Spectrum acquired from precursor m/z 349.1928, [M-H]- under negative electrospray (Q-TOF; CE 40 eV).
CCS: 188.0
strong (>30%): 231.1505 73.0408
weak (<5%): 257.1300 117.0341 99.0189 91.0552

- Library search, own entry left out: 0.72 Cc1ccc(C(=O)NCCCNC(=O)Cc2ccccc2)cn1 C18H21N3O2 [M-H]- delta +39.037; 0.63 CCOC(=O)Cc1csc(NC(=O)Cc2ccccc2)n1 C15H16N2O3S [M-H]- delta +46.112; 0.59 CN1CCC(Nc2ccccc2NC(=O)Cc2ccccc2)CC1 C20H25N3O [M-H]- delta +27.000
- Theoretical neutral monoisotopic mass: 350.1994
- Based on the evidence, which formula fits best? C22H26N2O2
- Annotated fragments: 257.1300 C15H17N2O2-; 231.1505 C14H19N2O-; 73.0408 C2H5N2O-
- What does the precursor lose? C7H8 (toluene) to 257.1300
- Functional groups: amide; benzene ring
- What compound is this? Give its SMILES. CC1CCCc2ccccc2C1NC(=O)CNC(=O)Cc1ccccc1
- Which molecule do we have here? N-[({6-methyl-6,7,8,9-tetrahydro-5H-benzo[7]annulen-5-yl}carbamoyl)methyl]-2-phenylacetamide
